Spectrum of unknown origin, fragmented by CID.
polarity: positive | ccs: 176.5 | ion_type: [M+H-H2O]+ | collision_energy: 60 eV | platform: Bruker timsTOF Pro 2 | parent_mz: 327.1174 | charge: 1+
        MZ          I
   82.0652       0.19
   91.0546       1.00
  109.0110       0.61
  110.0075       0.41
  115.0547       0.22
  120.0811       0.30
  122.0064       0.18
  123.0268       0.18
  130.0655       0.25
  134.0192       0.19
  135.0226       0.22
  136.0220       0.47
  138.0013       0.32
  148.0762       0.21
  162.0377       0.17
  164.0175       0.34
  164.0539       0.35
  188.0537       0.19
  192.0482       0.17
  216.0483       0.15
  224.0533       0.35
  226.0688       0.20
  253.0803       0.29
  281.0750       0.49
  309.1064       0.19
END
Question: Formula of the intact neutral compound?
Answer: C18H20N2O3S
Question: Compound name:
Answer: 1-[2-(2-benzyl-1,3-thiazol-4-yl)acetyl]piperidine-2-carboxylic acid
Question: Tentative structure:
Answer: O=C(O)C1CCCCN1C(=O)Cc1csc(Cc2ccccc2)n1
